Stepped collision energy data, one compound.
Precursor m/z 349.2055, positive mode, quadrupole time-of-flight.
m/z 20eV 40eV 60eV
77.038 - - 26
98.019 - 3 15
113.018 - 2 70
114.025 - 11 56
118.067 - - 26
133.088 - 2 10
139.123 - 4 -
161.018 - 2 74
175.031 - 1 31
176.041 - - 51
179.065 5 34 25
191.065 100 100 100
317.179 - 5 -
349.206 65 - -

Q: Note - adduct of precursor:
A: [M+H]+
Q: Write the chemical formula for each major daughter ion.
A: 191.065 C10H11N2S+, 179.065 C9H11N2S+, 176.041 C9H8N2S+, 175.031 C9H7N2S+, 161.018 C8H5N2S+, 77.038 C6H5+
Q: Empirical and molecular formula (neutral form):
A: C18H28N4OS
Q: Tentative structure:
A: COCCN1CCC(NCc2c(C)nc3scc(C4CC4)n23)CC1
Q: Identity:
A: N-({3-cyclopropyl-6-methylimidazo[2,1-b][1,3]thiazol-5-yl}methyl)-1-(2-methoxyethyl)piperidin-4-amine
